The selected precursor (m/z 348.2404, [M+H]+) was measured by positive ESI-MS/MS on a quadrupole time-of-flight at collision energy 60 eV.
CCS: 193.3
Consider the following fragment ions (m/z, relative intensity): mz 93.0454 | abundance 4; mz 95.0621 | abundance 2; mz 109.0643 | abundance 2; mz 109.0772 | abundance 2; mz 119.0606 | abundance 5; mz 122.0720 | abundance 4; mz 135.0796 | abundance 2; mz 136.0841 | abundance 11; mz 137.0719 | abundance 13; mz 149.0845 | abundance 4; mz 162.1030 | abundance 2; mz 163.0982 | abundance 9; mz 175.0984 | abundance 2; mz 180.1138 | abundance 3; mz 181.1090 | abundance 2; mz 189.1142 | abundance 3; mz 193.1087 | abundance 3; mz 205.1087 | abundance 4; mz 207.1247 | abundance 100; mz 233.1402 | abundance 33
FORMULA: C18H29N5O2
NAME: 4-(6-{4-[2-(oxolan-2-yl)ethyl]piperazin-1-yl}pyrimidin-4-yl)morpholine
SMILES: c1nc(N2CCOCC2)cc(N2CCN(CCC3CCCO3)CC2)n1
